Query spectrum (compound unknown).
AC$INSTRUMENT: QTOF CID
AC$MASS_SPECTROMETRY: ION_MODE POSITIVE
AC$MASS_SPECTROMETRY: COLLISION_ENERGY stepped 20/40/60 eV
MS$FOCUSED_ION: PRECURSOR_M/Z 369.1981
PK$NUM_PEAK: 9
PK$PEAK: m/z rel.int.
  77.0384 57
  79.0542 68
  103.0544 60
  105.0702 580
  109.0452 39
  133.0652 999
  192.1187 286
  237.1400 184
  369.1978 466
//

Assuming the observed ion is [M+H]+, M is 369.1981 - 1.0073 = 368.1908 Da.
Accurate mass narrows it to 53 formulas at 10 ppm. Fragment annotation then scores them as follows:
C15H25FN8S +0.4 ppm, 100%
C19H26F2N2O3 -0.9 ppm, 100%
C22H25FN2O2 +2.2 ppm, 100%
C15H22F2N8O +6.4 ppm, 100%
Candidates C22H25FN2O2 and C15H25FN8S share identical fragment coverage; final call C22H25FN2O2 (+2.2 ppm, RDBE 11).
Subformula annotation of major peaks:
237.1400 C13H18FN2O+, loss of C9H8O
192.1187 C12H15FN+, loss of C10H11NO2
133.0652 C9H9O+, loss of C13H17FN2O
109.0452 C7H6F+, loss of C15H20N2O2; fluorobenzyl
105.0702 C8H9+, loss of C14H17FN2O2
103.0544 C8H7+, loss of C14H19FN2O2
79.0542 C6H7+, loss of C16H19FN2O2
77.0384 C6H5+, loss of C16H21FN2O2; phenyl
Fragment-to-structure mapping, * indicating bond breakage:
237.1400 *NC(=O)CN1CCCC1Cc1cccc(F)c1
192.1187 *CN1CCCC1Cc1cccc(F)c1
133.0652 *C1CCOc2ccccc21
109.0452 *Cc1cccc(F)c1
Best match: c1(F)cccc(CC2CCCN2CC(=O)NC2CCOc3ccccc32)c1 [C22H25FN2O2]
A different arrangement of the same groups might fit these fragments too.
